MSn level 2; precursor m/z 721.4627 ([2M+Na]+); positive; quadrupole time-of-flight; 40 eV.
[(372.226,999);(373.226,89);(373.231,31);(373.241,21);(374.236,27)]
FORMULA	C19H31N3O3
RDBE	6
